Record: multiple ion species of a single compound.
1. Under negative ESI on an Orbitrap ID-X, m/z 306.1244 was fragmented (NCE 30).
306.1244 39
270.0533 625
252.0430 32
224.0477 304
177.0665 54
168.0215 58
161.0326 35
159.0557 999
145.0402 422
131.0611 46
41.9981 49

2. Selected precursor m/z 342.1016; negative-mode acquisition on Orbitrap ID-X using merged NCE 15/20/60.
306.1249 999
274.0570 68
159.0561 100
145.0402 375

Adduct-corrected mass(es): 307.1317 from 306.1244 as [M-H]-; 307.1322 from 342.1016 as [M+Cl]-.
1. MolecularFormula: C18H17N3O2
2. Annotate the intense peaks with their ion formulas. from the [M-H]- precursor, 159.0557 C9H7N2O-; 145.0402 C8H5N2O-; 131.0611 C8H7N2-; 41.9981 CNO-
3. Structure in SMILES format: Cc1ccc(C)c(NC(=O)Cn2cnc3ccccc3c2=O)c1
